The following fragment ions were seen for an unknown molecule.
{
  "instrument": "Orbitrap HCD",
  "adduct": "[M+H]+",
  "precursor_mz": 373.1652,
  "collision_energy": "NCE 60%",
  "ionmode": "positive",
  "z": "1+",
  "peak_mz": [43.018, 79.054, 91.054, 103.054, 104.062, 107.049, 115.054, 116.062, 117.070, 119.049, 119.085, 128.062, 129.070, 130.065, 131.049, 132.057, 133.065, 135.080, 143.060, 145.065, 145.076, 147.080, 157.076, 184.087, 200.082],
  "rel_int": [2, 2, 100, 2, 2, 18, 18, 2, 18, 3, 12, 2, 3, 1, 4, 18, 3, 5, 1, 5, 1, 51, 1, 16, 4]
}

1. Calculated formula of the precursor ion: C22H21N4O2+
2. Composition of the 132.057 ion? C9H8O+
3. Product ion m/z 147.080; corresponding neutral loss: C12H10N4O
4. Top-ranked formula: C22H20N4O2
5. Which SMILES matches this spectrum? COc1ccc(C2(c3nc(-c4cccc(-c5ccnn5C)c4)no3)CC2)cc1
6. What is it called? 5-[1-(4-methoxyphenyl)cyclopropyl]-3-[3-(1-methyl-1H-pyrazol-5-yl)phenyl]-1,2,4-oxadiazole
